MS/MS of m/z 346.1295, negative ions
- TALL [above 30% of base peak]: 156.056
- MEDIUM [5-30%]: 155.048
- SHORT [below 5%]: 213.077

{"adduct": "[M-H]-", "neutral_mass": "347.1382", "formula": "C19H17N5O2", "precursor_ion": "C19H16N5O2-", "smiles": "CNC(=O)c1cccc(N2CC(O)=C(c3nc4ccccc4[nH]3)C2=N)c1", "instrument": "Orbitrap ID-X", "collision_energy": "NCE 60"}
